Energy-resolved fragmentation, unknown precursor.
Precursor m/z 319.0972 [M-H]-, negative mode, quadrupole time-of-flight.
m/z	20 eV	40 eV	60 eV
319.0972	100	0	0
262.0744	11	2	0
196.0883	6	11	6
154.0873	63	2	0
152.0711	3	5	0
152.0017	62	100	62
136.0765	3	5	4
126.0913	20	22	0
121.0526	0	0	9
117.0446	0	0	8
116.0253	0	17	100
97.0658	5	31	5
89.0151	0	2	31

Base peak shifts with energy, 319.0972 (C15H16ClN4O2-) first, then 116.0253 (C6H2N3-) at the top of the ramp.
FRAGMENTS: 262.0744 C13H13ClN3O-, 196.0883 C12H10N3-, 154.0873 C8H12NO2-, 152.0017 C6H3ClN3-, 126.0913 C7H12NO-, 116.0253 C6H2N3-, 97.0658 C6H9O-, 89.0151 C5HN2-
FORMULA: C15H17ClN4O2
SMILES: C(#N)c1ccnc(N2CC3COCCC3(C(=O)NC)C2)c1Cl
